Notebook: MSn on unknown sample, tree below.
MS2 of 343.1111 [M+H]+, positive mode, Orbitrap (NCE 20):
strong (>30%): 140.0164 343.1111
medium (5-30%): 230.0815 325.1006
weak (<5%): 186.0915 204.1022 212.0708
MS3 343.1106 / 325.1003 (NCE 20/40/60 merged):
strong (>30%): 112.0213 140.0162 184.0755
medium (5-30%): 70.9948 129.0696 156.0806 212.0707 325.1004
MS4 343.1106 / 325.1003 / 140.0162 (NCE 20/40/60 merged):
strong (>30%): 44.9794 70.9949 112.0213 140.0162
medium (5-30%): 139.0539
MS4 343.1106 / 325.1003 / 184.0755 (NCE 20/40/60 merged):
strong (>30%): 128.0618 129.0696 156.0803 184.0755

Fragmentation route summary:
C18H19N2O3S+, minus H2O gives C18H17N2O2S+, minus C12H11NO gives C6H6NOS+
C18H19N2O3S+, minus H2O gives C18H17N2O2S+, minus C6H7NOS gives C12H10NO+
formula	C18H18N2O3S
smiles	Cc1nc(C)c(C(=O)N2CCCC3(C2)OC(=O)c2ccccc23)s1
